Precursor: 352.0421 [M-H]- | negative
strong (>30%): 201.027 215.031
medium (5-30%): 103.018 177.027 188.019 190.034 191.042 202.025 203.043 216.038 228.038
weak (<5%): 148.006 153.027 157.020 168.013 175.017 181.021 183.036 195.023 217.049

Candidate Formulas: C14H10ClF2N5O2 (+0.8 ppm), C17H11F4NOS (-1.1 ppm), C11H12N7O3PS (+9.6 ppm); 121 CHNOPSFCl formulas within 10 ppm
Formula: C14H10ClF2N5O2
Fragments: 177.027 C9H3F2N2-
Smiles: COC(=O)Cn1cc(C=C(Cl)c2nc3cc(F)c(F)cc3[nH]2)nn1
Instrument: Bruker timsTOF Pro 2
Collision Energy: 60 eV
Ccs: 182.9
